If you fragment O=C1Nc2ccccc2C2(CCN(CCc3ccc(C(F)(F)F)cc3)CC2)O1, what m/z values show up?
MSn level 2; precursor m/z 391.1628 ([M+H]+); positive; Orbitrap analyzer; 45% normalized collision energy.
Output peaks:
131.073 3 C9H9N+
132.081 6 C9H10N+
133.045 3 C9H6F+
146.096 32 C10H12N+
153.051 9 C9H7F2+
158.096 4 C11H12N+
173.057 58 C9H8F3+
202.084 100 C10H11F3N+
263.063 23 C13H9F2N2O2+
305.110 4
347.174 2 C20H22F3N2+
